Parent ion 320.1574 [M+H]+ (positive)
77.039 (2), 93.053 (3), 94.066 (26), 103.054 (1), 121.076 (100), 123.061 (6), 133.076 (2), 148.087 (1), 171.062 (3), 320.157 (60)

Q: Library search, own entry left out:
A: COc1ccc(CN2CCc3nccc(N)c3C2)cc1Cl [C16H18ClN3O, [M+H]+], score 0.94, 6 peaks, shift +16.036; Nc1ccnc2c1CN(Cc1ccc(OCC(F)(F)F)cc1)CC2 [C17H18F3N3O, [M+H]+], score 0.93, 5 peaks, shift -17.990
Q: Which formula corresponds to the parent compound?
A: C17H19F2N3O
Q: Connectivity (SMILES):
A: Cc1ccc(OC(F)F)c(CN2CCc3nccc(N)c3C2)c1
Q: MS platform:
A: Bruker timsTOF Pro 2
Q: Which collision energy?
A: stepped 20/40/60 eV
Q: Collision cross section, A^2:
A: 173.3
